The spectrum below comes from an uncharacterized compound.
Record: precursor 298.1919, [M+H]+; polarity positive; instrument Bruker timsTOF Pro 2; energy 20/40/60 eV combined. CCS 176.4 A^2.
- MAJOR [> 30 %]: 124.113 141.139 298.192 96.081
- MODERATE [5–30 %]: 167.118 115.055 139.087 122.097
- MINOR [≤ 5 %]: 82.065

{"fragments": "167.118 C9H15N2O+; 141.139 C8H17N2+; 139.087 C7H11N2O+; 124.113 C8H14N+; 122.097 C8H12N+; 115.055 C9H7+; 96.081 C6H10N+", "formula": "C18H23N3O", "smiles": "O=C(NCC#Cc1ccccc1)NC1CCN2CCCCC12"}
